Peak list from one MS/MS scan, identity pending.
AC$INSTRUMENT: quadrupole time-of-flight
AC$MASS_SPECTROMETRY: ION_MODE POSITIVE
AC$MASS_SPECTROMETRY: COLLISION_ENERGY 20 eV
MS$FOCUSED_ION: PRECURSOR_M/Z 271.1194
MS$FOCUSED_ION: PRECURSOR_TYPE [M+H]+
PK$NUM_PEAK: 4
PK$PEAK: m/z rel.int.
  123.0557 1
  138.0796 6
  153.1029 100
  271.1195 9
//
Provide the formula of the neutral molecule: C14H14N4O2
In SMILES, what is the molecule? CCN(C(=O)c1cc(C#N)c[nH]1)c1ccc(OC)nc1
Putative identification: 4-cyano-N-ethyl-N-(6-methoxypyridin-3-yl)-1H-pyrrole-2-carboxamide
